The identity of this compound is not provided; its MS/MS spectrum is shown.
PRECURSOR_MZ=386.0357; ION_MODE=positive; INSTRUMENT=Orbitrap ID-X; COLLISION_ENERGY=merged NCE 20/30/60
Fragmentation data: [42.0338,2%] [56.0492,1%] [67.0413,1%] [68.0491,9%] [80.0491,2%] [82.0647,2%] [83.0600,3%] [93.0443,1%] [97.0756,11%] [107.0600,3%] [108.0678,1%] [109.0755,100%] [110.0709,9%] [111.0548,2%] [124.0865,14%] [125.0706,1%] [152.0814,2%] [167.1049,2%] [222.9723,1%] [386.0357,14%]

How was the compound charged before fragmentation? [M+H]+
Monoisotopic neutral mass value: 385.0287
Elemental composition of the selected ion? C14H17IN3O2+
Major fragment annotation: 124.0865 C6H10N3+; 110.0709 C5H8N3+; 109.0755 C6H9N2+; 97.0756 C5H9N2+
Assign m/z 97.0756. C5H9N2+
Loss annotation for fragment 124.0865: C8H7IO2
Give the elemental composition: C14H16IN3O2
How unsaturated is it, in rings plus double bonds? 8
Which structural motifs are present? amide, benzene ring, pyrazole
Can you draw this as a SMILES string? c1cc(OCC(=O)NCc2cn(C)nc2C)ccc1I
